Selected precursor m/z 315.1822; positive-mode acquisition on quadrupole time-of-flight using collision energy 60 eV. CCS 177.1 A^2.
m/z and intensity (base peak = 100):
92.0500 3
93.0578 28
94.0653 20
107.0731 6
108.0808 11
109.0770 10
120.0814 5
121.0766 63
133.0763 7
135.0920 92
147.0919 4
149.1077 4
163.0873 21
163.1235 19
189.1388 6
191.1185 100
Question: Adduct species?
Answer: [M+H]+
Question: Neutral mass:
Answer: 314.1743
Question: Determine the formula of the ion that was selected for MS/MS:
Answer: C17H23N4O2+
Question: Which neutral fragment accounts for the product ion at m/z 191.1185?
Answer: C6H8N2O
Question: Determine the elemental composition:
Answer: C17H22N4O2
Question: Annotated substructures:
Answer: alcohol, aniline nitrogen, pyridine, piperidine
Question: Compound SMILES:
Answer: Cc1cc(N2CCCC(O)(Cc3nc(C4CC4)no3)C2)ccn1
